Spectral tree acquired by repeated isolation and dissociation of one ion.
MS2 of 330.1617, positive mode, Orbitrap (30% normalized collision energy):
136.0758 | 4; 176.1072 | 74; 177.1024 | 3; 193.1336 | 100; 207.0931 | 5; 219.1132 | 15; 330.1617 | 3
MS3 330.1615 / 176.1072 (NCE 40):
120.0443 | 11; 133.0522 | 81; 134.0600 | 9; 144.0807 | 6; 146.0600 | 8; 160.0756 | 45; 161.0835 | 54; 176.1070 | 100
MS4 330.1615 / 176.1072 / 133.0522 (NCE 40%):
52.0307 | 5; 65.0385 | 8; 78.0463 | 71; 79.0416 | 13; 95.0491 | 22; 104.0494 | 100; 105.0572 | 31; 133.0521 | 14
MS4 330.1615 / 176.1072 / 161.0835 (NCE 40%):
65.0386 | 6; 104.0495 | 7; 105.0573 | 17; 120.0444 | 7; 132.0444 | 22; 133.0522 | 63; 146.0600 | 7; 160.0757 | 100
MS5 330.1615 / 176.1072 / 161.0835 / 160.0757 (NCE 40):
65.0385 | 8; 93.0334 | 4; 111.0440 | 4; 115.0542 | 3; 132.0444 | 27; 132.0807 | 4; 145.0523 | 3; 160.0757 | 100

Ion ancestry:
C18H21FN3O2+, minus C7H7FN2O gives C11H14NO+, minus C3H7 gives C8H7NO+
C18H21FN3O2+, minus C7H7FN2O gives C11H14NO+, minus CH3 gives C10H11NO+, minus H gives C10H10NO+
Adduct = [M+H]+
Formula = C18H20FN3O2
Smiles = COc1ccccc1N1CCC(NC(=O)Nc2cccc(F)c2)C1
